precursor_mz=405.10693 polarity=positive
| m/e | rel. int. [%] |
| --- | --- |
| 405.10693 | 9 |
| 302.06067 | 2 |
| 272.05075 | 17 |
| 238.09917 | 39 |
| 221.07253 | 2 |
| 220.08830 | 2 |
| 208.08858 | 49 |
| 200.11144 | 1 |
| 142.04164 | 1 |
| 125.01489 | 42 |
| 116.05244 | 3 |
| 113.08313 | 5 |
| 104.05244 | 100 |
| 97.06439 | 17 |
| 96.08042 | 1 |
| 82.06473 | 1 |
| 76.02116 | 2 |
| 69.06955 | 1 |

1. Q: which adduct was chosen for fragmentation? [M+H]+
2. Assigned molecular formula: C17H25ClN2O3S2
3. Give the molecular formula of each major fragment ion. 272.05075 C12H15ClNO2S+, 125.01489 C7H6Cl+, 113.08313 C6H11NO+, 104.05244 C4H10NS+, 97.06439 C6H9O+
4. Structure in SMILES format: O=S(=O)(Cc1ccccc1Cl)NCC1(N2CCSCC2)CCOCC1
5. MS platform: Orbitrap ID-X
6. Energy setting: NCE 30
